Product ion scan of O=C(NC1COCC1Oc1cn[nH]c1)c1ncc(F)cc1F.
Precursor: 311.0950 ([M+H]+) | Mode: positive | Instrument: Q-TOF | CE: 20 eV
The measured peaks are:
107.061;0.26 "C6H7N2+",
135.056;1.00 "C7H7N2O+",
142.010;0.46 "C6H2F2NO+",
153.066;0.61 "C7H9N2O2+",
159.037;0.60 "C6H5F2N2O+",
249.059;0.22 "C11H7F2N4O+",
293.085;0.30 "C13H11F2N4O2+",
311.096;0.91 "C13H13F2N4O3+"
CCS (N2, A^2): 165.1
